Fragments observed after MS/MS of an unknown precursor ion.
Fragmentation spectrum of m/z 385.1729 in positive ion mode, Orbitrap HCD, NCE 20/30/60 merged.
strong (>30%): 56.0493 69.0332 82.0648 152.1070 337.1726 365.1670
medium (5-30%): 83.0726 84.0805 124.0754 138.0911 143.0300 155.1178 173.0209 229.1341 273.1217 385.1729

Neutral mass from [M+H]+: 385.1729 - 1.0073 = 384.1656 Da.
Mass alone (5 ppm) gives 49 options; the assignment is C19H23F3N2O3, error -1.2 ppm, RDBE 8.
Fragments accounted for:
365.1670 C19H23F2N2O3+, loss of hydrogen fluoride (FH)
337.1726 C18H23F2N2O2+, loss of CHFO
152.1070 C9H14NO+, loss of C10H10F3NO2
82.0648 C5H8N+, loss of C14H16F3NO3
69.0332 C4H5O+, loss of C15H19F3N2O2
Annotated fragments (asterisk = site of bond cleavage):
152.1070 *CCC(CC*)NC(=O)C1CC1
82.0648 *C1CCN(*)CC1
69.0332 *C(=O)C1CC1
Taken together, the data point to CC(Oc1ccccc1C(F)(F)F)C(=O)N1CCC(NC(=O)C2CC2)CC1 (C19H23F3N2O3).
A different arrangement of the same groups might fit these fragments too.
